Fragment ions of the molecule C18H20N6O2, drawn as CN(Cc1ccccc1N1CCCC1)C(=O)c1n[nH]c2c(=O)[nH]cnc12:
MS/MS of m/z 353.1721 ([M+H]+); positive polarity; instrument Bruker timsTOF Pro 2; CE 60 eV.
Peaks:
mass/charge|height|annotation
91.0546|55|C7H7+
106.0655|3|C7H8N+
117.0576|17|C8H7N+
118.0655|65|C8H8N+
130.0654|9|C9H8N+
132.0811|6|C9H10N+
143.0734|5|C10H9N+
144.0810|6|C10H10N+
145.0885|5|C10H11N+
158.0968|20|C11H12N+
160.1125|100|C11H14N+
163.0252|11|C6H3N4O2+
CCS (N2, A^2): 182.5
